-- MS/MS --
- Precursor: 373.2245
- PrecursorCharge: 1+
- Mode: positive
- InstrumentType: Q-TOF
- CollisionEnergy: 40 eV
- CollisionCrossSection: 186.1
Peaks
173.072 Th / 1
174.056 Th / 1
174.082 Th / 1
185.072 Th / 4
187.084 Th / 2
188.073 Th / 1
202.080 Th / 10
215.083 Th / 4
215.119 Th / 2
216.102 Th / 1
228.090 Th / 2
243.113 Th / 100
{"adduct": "[M+H]+", "neutral_mass": "372.2161", "formula": "C20H28N4O3", "smiles": "O1CCN(C)CC1CNCc1cn(C)nc1-c1ccc2c(c1)OCCCO2"}
